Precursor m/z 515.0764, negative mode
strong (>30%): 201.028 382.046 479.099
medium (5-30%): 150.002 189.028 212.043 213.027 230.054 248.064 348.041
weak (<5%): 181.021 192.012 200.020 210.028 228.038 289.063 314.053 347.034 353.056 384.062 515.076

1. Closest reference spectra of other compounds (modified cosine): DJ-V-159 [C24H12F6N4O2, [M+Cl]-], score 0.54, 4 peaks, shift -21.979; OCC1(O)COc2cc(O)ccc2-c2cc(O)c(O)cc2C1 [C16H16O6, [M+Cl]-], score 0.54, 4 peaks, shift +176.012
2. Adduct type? [M+Cl]-
3. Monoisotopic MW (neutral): 480.1079
4. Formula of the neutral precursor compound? C21H19F3N4O4S
5. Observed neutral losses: ClH (hydrogen chloride) to 479.099
6. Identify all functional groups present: amide, aniline nitrogen, nitro, thioether, benzene ring, trifluoromethyl
7. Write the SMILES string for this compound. Cc1cc(CSc2ccccc2C(=O)NCCNc2ccc(C(F)(F)F)cc2[N+](=O)[O-])on1
8. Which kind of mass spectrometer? Orbitrap ID-X
9. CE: 20% (normalized)
